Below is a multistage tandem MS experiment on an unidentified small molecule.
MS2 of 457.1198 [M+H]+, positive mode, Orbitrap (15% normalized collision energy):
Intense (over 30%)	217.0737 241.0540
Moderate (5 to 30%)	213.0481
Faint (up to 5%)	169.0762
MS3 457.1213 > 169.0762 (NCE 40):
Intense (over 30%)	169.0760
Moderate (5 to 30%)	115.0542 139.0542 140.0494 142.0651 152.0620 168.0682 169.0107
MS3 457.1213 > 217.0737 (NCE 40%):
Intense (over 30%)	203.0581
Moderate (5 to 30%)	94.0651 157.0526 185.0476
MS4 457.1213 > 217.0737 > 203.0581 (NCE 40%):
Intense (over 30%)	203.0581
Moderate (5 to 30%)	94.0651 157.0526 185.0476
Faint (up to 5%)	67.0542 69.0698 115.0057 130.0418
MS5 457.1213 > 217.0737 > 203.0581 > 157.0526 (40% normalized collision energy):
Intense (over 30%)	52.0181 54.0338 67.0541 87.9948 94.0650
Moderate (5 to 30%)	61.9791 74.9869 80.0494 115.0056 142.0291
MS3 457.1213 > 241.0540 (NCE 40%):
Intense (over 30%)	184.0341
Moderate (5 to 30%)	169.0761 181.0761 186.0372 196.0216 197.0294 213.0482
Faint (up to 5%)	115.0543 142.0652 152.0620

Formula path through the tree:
C21H22ClN6O2S+ -(C12H8N4S)-> C9H14ClN2O2+ -(CH2)-> C8H12ClN2O2+ -(CH2O2)-> C7H10ClN2+
C21H22ClN6O2S+ -(C9H13ClN2O2)-> C12H9N4S+
FORMULA: C21H21ClN6O2S
SMILES: CCCCc1nc(Cl)c(C(=O)OC)n1Cc1ccc(-c2ccccc2-c2nn[nH]n2)s1
